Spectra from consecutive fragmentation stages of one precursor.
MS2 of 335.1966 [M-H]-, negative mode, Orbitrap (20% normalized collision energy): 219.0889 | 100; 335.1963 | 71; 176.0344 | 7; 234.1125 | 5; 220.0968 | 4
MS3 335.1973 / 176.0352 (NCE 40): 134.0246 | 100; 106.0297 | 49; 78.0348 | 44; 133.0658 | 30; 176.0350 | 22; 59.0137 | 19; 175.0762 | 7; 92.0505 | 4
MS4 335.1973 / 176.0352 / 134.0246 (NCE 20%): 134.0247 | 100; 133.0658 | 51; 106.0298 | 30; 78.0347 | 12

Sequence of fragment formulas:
C18H27N2O4-, minus C9H21NO gives C9H6NO3-, minus C2H2O gives C7H4NO2-
Question: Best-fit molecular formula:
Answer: C18H28N2O4
Question: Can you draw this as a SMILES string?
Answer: CCCC(=O)Nc1ccc(OCC(O)CNC(C)C)c(C(C)=O)c1
Question: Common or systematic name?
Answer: acebutolol
